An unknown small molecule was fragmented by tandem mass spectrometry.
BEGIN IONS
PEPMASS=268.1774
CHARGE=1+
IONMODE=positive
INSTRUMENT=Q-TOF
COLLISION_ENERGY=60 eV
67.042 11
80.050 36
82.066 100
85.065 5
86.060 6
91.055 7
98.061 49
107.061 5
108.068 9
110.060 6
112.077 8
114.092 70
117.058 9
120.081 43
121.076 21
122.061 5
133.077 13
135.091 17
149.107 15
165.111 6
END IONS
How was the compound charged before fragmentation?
[M+H]+
What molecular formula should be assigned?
C12H21N5O2
Structure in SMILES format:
CNC(=O)C1(COC)CCCN1Cc1cn(C)nn1
